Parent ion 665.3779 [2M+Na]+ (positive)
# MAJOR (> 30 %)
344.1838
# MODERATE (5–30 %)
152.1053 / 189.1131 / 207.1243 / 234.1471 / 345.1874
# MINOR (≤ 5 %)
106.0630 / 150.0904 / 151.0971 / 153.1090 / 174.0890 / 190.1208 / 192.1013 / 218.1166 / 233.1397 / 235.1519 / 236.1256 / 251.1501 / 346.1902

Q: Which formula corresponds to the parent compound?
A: C18H27NO4
Q: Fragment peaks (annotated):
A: 344.1838 C18H27NNaO4+, 234.1471 C12H21NNaO2+, 192.1013 C11H14NO2+, 152.1053 C7H15NNaO+, 150.0904 C9H12NO+
Q: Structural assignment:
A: C(OCC)C1CCN(C(=O)C(Oc2ccccc2)C(C)(C)O)C1
Q: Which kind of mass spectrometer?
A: Bruker timsTOF Pro 2
Q: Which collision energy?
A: 60 eV
Q: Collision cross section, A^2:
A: 259.3
